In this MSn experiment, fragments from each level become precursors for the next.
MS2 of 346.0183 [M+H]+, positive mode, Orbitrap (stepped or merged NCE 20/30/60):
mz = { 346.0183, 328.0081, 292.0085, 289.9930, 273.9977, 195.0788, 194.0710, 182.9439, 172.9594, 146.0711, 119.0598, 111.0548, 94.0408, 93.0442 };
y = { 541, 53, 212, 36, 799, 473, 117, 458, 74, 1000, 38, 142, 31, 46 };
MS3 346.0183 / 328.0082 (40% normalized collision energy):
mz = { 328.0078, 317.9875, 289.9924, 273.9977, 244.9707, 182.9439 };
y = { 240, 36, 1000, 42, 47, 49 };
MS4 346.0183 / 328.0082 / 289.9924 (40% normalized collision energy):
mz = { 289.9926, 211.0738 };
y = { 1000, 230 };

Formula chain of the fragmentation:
C15H13BrN3O2+, minus H2O gives C15H11BrN3O+, minus C3H2 gives C12H9BrN3O+
Formula	C15H12BrN3O2
Smiles	O=C1CCN(C(=O)c2ccc(Br)cc2)c2cnccc2N1
